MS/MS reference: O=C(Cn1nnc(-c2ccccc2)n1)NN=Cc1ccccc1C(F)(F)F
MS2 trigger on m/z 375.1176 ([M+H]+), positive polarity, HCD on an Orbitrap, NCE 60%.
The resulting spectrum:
strong (>30%): 132.0445 134.0401 150.0351 154.0464 181.0573
medium (5-30%): 104.0495 133.0450 140.0308 149.0512 152.0508 153.0385 159.0418 167.0417 187.0478 189.0459
weak (<5%): 107.0292 127.0355 145.0262 152.0308 170.0416
